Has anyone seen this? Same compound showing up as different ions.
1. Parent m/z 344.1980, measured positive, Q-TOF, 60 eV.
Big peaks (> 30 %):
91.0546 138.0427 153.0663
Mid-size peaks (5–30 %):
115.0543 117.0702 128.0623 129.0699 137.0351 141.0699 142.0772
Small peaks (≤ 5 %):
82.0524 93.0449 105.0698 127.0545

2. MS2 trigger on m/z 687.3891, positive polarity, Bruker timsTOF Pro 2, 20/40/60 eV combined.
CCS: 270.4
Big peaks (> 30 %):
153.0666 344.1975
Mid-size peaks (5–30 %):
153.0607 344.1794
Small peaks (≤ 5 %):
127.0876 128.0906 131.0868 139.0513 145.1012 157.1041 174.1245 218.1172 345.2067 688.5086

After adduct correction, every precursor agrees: 343.1907 from 344.1980 as [M+H]+, 343.1909 from 687.3891 as [2M+H]+.
Formula: C19H25N3O3
Fragments: from the [2M+H]+ precursor, 344.1975 C19H26N3O3+; 157.1041 C12H13+; 153.0666 C7H9N2O2+; 131.0868 C10H11+
Smiles: COc1c(C(=O)N2CCC(c3ccccc3)C(CO)C2)c(C)nn1C
